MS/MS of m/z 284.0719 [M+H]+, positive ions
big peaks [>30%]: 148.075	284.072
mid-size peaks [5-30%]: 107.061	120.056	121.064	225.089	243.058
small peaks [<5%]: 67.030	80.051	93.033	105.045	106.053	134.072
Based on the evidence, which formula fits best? C12H9N7S. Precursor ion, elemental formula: C12H10N7S+. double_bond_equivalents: 12. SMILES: Cc1cc(C)n2nc(Sc3nccnc3C#N)nc2n1. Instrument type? Bruker timsTOF Pro 2. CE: 20/40/60 eV combined. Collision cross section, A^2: 162.1.
